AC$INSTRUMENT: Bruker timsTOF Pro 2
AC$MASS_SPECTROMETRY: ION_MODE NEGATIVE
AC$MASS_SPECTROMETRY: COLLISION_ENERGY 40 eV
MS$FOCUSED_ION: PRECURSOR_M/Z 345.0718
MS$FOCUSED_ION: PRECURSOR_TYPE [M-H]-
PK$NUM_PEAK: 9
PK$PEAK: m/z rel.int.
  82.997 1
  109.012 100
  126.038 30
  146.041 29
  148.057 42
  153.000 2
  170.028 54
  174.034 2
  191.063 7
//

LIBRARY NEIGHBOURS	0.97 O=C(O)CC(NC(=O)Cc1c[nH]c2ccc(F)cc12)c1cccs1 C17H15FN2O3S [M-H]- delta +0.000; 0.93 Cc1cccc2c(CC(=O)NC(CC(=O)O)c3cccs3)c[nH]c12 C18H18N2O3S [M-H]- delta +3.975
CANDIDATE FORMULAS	C17H15FN2O3S (+1.0 ppm), C17H13ClF2N4 (-1.7 ppm), C16H14N2O7 (-3.0 ppm), C22H15ClO2 (+8.7 ppm); 111 CHNOPSFCl formulas within 10 ppm
FORMULA	C17H15FN2O3S
FRAGMENTS	191.063 C10H8FN2O-; 170.028 C7H8NO2S-; 148.057 C9H7FN-; 146.041 C9H5FN-; 126.038 C6H8NS-
SMILES	O=C(O)CC(NC(=O)Cc1c[nH]c2cc(F)ccc12)c1cccs1
NAME	3-[2-(6-fluoro-1H-indol-3-yl)acetamido]-3-(thiophen-2-yl)propanoic acid
